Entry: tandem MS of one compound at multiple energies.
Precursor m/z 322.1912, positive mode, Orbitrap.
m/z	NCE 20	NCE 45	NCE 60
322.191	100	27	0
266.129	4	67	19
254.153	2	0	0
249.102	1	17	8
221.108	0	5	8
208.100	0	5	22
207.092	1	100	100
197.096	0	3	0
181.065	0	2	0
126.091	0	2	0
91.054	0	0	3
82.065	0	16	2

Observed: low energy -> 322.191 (C20H24N3O+) base peak; high energy -> 207.092 (C14H11N2+) base peak.
What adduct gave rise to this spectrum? [M+H]+
Annotate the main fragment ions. 266.129 C16H16N3O+; 249.102 C16H13N2O+; 208.100 C14H12N2+; 207.092 C14H11N2+; 82.065 C5H8N+
What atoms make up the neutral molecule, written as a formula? C20H23N3O
Predicted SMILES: CC(C)(C)NC(=O)CCc1ccc2nc(-c3ccccc3)[nH]c2c1
